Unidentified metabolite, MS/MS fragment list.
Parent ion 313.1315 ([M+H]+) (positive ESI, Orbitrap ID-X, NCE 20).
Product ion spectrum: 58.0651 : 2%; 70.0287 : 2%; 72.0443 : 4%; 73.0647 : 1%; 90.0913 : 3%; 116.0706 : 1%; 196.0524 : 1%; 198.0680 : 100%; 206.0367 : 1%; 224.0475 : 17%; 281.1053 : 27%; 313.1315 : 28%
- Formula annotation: C15H21ClN2O3
- Enter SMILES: COCC(C)NC(=O)N1CCOC(c2ccc(Cl)cc2)C1
